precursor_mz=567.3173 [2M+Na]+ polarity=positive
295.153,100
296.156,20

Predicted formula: C15H20N4O. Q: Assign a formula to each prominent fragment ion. 295.153 C15H20N4NaO+. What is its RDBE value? 8. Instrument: Bruker timsTOF Pro 2. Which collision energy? 60 eV. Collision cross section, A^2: 237.2.
